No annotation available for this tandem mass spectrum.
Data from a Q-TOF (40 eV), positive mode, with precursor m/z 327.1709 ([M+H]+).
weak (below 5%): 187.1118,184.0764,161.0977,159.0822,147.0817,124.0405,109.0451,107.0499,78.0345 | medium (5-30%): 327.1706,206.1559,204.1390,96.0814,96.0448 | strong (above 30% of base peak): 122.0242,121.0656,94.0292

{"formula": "C19H22N2O3", "smiles": "COc1ccc(CC2CCN(C(=O)c3cc[nH]c(=O)c3)CC2)cc1"}
